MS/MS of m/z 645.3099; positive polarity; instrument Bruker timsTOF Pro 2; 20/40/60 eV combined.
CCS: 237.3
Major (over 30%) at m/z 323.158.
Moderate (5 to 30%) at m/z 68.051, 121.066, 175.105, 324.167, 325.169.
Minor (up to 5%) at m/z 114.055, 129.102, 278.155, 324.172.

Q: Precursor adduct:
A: [2M+H]+
Q: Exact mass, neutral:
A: 322.1529
Q: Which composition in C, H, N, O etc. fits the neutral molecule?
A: C16H22N2O5
Q: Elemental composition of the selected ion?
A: C32H45N4O10+
Q: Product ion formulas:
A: 323.158 C16H23N2O5+, 129.102 C6H13N2O+, 121.066 C8H9O+, 68.051 C4H6N+
Q: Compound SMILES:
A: COc1ccc(CC(=O)N2CC(O)C(N(C)CC(=O)O)C2)cc1
